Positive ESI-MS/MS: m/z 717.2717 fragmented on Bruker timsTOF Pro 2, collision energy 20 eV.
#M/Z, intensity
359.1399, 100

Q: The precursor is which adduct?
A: [2M+H]+
Q: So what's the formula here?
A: C19H19FN2O4
Q: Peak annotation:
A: 359.1399 C19H20FN2O4+
